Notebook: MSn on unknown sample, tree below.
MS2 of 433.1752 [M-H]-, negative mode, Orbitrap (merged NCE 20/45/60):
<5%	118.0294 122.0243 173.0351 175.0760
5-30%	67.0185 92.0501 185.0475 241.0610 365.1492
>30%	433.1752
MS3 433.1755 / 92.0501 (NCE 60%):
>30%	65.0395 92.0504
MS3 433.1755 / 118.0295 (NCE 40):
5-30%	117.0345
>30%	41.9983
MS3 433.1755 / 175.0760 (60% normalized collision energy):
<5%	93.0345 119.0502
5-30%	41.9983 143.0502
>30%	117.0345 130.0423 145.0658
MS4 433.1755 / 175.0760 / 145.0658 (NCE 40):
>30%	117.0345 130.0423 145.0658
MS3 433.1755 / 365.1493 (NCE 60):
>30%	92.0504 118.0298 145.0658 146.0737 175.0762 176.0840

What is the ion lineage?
C25H25N2O5-, minus C19H19NO5 gives C6H6N-
C25H25N2O5-, minus C18H21NO4 gives C7H4NO-
C25H25N2O5-, minus C14H14N2O3 gives C11H11O2-, minus CH2O gives C10H9O-
C25H25N2O5-, minus C4H4O gives C21H21N2O4-
FORMULA	C25H26N2O5
NAME	JW 55
SMILES	COc1ccc(C2(CNC(=O)c3ccc(NC(=O)c4ccco4)cc3)CCOCC2)cc1
